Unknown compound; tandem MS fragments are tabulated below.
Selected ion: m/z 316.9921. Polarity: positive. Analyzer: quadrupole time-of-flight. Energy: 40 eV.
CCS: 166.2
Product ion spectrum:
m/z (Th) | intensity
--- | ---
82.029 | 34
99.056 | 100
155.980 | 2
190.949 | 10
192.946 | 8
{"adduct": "[M+H]+", "formula": "C12H10Cl2N2O2S", "name": "2-[(2,6-dichlorophenyl)sulfanyl]-N-(3-methyl-1,2-oxazol-5-yl)acetamide", "smiles": "Cc1cc(NC(=O)CSc2c(Cl)cccc2Cl)on1"}
